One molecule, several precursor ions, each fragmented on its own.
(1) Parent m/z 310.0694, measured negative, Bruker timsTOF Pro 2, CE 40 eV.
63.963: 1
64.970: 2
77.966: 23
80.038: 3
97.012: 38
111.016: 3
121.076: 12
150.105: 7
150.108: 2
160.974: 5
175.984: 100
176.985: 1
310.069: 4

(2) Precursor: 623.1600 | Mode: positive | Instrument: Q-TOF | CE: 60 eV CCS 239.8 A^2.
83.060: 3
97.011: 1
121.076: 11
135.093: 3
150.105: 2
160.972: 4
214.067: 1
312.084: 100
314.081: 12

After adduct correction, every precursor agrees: 311.0767 from 310.0694 as [M-H]-, 311.0764 from 623.1600 as [2M+H]+.
1. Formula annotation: C13H17N3O2S2
2. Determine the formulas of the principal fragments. from the [2M+H]+ precursor, 312.084 C13H18N3O2S2+, 160.972 C5H5O2S2+, 121.076 C7H9N2+
3. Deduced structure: Cc1ccc(S(=O)(=O)NCC2CCn3ccnc3C2)s1
4. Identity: N-({5H,6H,7H,8H-imidazo[1,2-a]pyridin-7-yl}methyl)-5-methylthiophene-2-sulfonamide
